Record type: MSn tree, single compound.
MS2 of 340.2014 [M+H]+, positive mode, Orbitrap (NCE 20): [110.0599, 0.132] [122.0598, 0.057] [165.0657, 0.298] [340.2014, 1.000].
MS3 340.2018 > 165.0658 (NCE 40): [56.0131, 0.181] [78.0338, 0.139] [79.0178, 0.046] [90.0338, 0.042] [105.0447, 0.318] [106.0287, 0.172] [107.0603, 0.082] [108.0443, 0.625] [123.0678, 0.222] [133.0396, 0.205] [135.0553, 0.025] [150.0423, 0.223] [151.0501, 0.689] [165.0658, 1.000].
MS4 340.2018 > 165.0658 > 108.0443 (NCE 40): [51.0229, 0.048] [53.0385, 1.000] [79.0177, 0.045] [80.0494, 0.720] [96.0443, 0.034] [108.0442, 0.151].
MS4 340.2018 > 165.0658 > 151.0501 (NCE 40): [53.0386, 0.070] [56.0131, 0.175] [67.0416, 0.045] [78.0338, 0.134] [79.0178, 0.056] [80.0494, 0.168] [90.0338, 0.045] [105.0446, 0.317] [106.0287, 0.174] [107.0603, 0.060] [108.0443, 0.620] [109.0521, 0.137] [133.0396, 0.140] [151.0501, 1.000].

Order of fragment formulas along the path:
C20H26N3O2+ -(C12H17N)-> C8H9N2O2+ -(C2H3NO)-> C6H6NO+
C20H26N3O2+ -(C12H17N)-> C8H9N2O2+ -(CH2)-> C7H7N2O2+
Formula	C20H25N3O2
Smiles	COc1ccc(CNC(=O)NC2CCC(c3ccccc3)CC2)cn1
